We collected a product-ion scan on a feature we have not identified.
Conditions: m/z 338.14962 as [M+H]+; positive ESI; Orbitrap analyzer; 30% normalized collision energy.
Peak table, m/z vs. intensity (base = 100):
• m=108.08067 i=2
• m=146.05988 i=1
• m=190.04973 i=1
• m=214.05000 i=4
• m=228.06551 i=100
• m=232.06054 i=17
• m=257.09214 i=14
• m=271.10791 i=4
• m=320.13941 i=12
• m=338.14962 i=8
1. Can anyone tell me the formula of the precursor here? C19H20N3O3+
2. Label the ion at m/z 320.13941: C19H18N3O2+
3. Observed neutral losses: H2O (water) to 320.13941
4. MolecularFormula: C19H19N3O3
5. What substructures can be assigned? amide, methoxy, benzene ring, pyridine
6. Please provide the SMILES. COc1cc(=O)n(-c2ccccc2)cc1C(=O)NCCn1cccc1
